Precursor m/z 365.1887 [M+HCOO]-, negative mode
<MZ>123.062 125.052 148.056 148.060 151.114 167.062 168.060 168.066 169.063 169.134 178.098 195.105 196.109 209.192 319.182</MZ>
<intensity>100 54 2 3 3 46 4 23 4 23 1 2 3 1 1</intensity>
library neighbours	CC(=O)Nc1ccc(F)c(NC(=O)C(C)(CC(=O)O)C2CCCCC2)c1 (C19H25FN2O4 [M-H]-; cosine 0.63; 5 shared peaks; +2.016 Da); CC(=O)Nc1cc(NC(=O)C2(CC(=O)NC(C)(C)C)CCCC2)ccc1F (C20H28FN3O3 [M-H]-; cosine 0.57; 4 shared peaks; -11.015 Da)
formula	C18H25FN2O2
fragments	169.134 C9H17N2O-, 123.062 C8H8F-
smiles	CC(C(=O)NCCNC(=O)C1CCCCC1)c1cccc(F)c1
instrument	Bruker timsTOF Pro 2
collision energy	40 eV
ccs	190.8
